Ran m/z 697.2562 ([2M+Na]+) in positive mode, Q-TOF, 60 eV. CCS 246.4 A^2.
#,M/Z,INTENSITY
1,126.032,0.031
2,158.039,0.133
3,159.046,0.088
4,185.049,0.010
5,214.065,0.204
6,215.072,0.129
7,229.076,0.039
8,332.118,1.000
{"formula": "C18H16FN5O", "groups": "amide; benzene ring; aryl fluoride", "smiles": "CC(C(=O)N1CCc2cccc(F)c21)n1nnc(-c2ccccc2)n1"}
